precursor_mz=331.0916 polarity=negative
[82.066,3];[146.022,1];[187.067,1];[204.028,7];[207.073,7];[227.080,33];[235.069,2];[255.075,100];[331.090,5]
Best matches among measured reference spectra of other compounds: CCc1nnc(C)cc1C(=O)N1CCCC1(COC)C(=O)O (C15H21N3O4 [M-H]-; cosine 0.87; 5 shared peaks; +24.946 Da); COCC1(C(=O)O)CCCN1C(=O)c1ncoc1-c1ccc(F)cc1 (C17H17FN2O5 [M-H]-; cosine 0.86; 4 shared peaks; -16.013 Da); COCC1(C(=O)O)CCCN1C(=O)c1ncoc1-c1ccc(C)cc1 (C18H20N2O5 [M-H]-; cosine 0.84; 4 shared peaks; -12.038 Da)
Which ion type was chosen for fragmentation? [M-H]-
Enter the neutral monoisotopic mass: 332.0984
Candidate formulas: C14H15F3N2O4 (+1.5 ppm), C10H22FN2O5PS (+5.3 ppm), C11H19F3N2O4S (-8.7 ppm); 79 CHNOPSFCl formulas within 10 ppm
Formula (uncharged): C14H15F3N2O4
What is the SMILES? COCC1(C(=O)O)CCCN1C(=O)c1ccc(C(F)(F)F)cn1
Instrument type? Bruker timsTOF Pro 2
Energy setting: 20 eV
Collision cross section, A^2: 168.7
